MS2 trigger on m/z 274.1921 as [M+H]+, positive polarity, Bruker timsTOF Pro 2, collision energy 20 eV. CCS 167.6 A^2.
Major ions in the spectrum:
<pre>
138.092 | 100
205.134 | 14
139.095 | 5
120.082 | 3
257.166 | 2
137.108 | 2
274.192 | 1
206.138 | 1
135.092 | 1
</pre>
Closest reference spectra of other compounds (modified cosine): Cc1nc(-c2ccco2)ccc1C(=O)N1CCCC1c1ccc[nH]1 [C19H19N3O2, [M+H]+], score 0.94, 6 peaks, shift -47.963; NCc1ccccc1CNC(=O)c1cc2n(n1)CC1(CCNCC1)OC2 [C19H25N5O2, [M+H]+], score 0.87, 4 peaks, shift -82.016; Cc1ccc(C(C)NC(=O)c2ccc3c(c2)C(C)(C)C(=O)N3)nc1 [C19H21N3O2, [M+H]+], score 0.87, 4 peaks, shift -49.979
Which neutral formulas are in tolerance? C16H23N3O (+2.6 ppm), C11H23F4N3 (+7.4 ppm), C9H20FN9 (+8.2 ppm), C13H27N3OS (-9.7 ppm); 7 CHNOPSFCl formulas within 10 ppm
What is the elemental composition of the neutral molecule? C16H23N3O
Note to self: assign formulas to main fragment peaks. 205.134 C12H17N2O+; 138.092 C8H12NO+
What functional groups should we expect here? tertiary amine, pyrrolidine
What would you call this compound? 4-methyl-2-(propan-2-yl)-5-{[2-(1H-pyrrol-2-yl)pyrrolidin-1-yl]methyl}-1,3-oxazole
Canonical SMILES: C1CC(c2ccc[nH]2)N(Cc2oc(C(C)C)nc2C)C1
